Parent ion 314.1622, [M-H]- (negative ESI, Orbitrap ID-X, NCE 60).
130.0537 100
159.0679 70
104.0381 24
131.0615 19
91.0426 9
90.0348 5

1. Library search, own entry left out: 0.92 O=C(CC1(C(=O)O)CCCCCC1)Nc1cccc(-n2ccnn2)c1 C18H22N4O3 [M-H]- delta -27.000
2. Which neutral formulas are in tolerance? C16H21N5O2 (-0.2 ppm), C16H29NOS2 (+1.3 ppm), C13H25ClF3N3 (+1.8 ppm), C11H21F4N5O (+4.0 ppm), C15H25NO6 (+4.1 ppm); 12 CHNOPSFCl formulas within 5 ppm
3. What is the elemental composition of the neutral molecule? C16H21N5O2
4. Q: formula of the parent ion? C16H20N5O2-
5. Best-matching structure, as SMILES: COCCC1(CNC(=O)Nc2cccc(-n3ccnn3)c2)CC1
